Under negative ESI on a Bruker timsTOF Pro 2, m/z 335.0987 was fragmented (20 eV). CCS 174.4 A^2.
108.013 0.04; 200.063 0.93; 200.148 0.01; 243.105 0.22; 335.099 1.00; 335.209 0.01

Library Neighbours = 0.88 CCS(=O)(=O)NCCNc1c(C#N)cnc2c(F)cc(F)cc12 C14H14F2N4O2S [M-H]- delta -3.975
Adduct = [M-H]-
Formula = C15H17FN4O2S
Smiles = N(CCNS(=O)(=O)CC)c1c(C#N)cnc2c(C)cc(F)cc12
